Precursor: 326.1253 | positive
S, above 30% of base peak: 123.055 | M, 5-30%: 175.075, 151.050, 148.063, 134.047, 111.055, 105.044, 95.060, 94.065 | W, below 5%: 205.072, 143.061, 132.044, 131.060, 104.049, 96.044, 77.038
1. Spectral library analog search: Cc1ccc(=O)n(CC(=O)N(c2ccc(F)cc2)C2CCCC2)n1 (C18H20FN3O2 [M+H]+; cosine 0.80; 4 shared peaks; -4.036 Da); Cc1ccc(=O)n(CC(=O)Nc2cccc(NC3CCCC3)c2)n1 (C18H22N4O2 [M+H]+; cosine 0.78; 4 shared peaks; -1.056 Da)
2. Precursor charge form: [M+H]+
3. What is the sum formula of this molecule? C16H15N5O3
4. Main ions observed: 132.044 C8H6NO+; 123.055 C6H7N2O+; 111.055 C5H7N2O+; 105.044 C6H5N2+; 95.060 C5H7N2+; 94.065 C6H8N+
5. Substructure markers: 77.038 = phenyl
6. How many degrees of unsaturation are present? 12
7. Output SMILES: c1cc(=O)n(Cc2nc(CC(=O)Nc3ccccc3)no2)nc1C
8. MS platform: Bruker timsTOF Pro 2
9. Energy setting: 40 eV
10. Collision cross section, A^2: 175.7
